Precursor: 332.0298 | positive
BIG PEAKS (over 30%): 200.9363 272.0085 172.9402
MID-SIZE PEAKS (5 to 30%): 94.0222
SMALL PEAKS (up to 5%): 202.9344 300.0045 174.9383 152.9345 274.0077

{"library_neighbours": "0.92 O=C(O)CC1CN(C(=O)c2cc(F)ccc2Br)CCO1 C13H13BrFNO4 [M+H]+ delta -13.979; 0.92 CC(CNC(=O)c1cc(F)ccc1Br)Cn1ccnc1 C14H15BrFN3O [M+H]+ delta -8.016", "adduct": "[M+H]+", "neutral_mass": "331.0219", "formula": "C13H15BrFNO3", "smiles": "CCC(C)(NC(=O)c1cc(F)ccc1Br)C(=O)OC", "instrument": "Bruker timsTOF Pro 2", "collision_energy": "20/40/60 eV combined", "ccs": "158.8"}
